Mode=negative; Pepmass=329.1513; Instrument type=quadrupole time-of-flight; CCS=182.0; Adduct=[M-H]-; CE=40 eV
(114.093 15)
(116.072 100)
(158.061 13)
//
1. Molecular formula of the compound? C18H22N2O4
2. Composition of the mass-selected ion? C18H21N2O4-
3. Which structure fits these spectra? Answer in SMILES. c1cccc(-c2cnc(CCCC(=O)NC(C(=O)O)C(C)C)o2)c1
